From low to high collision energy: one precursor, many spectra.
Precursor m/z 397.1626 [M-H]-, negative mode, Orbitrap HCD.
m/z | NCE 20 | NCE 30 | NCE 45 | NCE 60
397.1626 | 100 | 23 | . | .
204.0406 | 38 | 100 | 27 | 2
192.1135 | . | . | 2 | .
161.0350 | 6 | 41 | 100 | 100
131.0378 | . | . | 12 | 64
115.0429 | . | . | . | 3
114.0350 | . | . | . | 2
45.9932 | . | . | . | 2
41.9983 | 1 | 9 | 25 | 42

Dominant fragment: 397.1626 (C19H21N6O4-) at low energy, 161.0350 (C8H5N2O2-) at high energy.
Main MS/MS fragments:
204.0406 C9H6N3O3-, 161.0350 C8H5N2O2-, 131.0378 C8H5NO-, 41.9983 CNO-
Give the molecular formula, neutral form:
C19H22N6O4
Give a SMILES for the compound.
C(CCNC(=O)CCNC(=O)c1cc2cccc([N+](=O)[O-])c2[nH]1)c1cn[nH]c1C
